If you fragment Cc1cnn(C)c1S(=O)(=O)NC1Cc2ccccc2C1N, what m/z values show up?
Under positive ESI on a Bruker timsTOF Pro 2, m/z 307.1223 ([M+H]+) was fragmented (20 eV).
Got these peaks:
large: 130.0656 159.0226 290.0967
medium: 226.1340
small: 96.0704 111.0553 161.0346
